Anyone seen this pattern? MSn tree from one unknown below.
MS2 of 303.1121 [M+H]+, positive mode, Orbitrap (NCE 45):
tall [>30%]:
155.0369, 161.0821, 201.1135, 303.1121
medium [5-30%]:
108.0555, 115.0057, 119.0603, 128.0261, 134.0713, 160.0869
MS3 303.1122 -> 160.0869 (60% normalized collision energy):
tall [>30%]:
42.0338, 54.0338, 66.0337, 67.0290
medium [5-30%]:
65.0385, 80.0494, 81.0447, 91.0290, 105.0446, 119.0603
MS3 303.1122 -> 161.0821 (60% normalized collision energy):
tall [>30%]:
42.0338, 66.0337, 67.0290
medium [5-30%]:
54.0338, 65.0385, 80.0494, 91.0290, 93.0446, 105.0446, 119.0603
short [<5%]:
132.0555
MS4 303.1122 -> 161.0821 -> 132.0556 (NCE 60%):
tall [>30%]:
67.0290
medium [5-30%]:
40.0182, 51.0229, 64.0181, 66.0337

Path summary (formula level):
C14H16ClN6+ -(C5H6ClN3)-> C9H10N3+
C14H16ClN6+ -(C6H7ClN2)-> C8H9N4+ -(CH3N)-> C7H6N3+
Question: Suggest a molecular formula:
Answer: C14H15ClN6
Question: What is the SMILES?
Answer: c1(Cl)cnn(CC2CN(c3cc(C)nc4ccnn34)C2)c1
